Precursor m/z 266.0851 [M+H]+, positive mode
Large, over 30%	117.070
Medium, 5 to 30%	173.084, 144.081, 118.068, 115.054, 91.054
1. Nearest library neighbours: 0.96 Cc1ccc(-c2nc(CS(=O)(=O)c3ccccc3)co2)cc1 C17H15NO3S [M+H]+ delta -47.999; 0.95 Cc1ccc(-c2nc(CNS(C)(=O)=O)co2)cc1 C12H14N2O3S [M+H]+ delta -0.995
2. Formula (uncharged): C13H15NO3S
3. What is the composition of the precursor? C13H16NO3S+
4. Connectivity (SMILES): CCS(=O)(=O)Cc1coc(-c2ccc(C)cc2)n1
5. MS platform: Bruker timsTOF Pro 2
6. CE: 40 eV
7. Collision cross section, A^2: 157.6
